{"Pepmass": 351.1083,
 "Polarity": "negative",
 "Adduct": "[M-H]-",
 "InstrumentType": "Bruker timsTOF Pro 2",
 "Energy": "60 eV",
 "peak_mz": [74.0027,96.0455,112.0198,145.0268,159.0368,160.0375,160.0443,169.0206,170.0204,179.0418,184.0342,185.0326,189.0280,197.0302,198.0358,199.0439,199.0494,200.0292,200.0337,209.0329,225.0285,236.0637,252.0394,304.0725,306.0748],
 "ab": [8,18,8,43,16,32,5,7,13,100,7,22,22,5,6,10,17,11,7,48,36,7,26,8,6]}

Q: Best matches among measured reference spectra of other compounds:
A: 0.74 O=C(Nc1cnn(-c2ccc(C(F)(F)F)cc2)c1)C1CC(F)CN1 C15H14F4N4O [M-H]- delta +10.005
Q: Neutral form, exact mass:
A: 352.1147
Q: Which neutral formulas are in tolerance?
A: C13H24F4O2S2 (+0.5 ppm), C16H15F3N4O2 (+2.5 ppm), C16H23F3OS2 (+3.8 ppm); 94 CHNOPSFCl formulas within 10 ppm
Q: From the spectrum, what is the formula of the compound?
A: C16H15F3N4O2
Q: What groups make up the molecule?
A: amide, lactam, benzene ring, pyrazole, trifluoromethyl
Q: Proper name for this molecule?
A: (2R)-6-oxo-N-{1-[4-(trifluoromethyl)phenyl]-1H-pyrazol-4-yl}piperidine-2-carboxamide
Q: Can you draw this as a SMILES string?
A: O=C1CCCC(C(=O)Nc2cnn(-c3ccc(C(F)(F)F)cc3)c2)N1
